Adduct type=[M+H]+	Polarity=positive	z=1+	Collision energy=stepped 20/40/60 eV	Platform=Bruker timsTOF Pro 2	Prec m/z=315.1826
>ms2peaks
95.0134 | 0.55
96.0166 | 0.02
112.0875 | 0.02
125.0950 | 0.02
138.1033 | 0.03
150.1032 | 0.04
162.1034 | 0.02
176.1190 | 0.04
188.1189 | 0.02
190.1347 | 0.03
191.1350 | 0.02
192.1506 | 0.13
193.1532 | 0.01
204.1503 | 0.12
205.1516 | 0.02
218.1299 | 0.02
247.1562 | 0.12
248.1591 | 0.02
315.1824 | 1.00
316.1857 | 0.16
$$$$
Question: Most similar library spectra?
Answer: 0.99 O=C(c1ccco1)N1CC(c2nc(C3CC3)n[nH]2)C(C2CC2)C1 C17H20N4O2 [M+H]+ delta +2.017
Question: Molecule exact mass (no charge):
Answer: 314.1743
Question: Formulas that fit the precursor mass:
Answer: C14H23FN4O3 (-0.3 ppm), C10H22N10S (+1.2 ppm), C17H22N4O2 (+3.3 ppm), C13H27FO7 (+4.0 ppm), C12H28FN2O4P (-5.6 ppm); 27 CHNOPSFCl formulas within 10 ppm
Question: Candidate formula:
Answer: C17H22N4O2
Question: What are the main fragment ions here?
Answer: 247.1562 C13H19N4O+, 204.1503 C12H18N3+, 192.1506 C11H18N3+, 176.1190 C10H14N3+, 150.1032 C8H12N3+, 95.0134 C5H3O2+
Question: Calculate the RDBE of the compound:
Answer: 9
Question: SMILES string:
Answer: CC(C)c1n[nH]c(C2CN(C(=O)c3ccco3)CC2C2CC2)n1
Question: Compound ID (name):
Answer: 5-[(3R,4R)-4-cyclopropyl-1-(furan-2-carbonyl)pyrrolidin-3-yl]-3-(propan-2-yl)-1H-1,2,4-triazole
